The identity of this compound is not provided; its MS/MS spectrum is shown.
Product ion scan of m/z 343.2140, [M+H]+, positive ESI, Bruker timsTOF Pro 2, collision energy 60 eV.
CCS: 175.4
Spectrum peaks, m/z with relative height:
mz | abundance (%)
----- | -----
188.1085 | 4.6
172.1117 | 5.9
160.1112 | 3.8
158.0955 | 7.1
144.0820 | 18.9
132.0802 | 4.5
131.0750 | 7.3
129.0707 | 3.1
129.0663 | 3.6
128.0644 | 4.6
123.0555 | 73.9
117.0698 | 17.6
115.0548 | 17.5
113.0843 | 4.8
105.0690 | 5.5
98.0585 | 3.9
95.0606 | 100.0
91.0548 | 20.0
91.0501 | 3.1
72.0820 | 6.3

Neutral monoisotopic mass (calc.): 342.2056
Which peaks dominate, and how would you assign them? 123.0555 C6H7N2O+; 95.0606 C5H7N2+; 91.0548 C7H7+
Which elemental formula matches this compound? C19H26N4O2
Which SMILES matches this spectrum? CCN1CCOC(CNC(=O)Cc2ccnn2C)C1c1ccccc1
